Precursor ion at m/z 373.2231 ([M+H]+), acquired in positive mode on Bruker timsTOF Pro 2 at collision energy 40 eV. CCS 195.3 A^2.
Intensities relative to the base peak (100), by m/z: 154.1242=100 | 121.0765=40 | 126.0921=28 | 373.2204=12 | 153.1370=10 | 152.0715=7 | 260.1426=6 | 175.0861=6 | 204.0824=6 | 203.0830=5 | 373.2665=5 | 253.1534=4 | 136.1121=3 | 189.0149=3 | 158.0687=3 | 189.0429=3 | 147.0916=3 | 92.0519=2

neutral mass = 372.2161
precursor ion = C20H29N4O3+
fragments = 154.1242 C9H16NO+, 153.1370 C9H17N2+, 152.0715 C8H10NO2+, 126.0921 C7H12NO+, 121.0765 C7H9N2+
formula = C20H28N4O3
smiles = O=C(NCCCN1CCCCCC1=O)C1CC(=O)N(Cc2ccccn2)C1
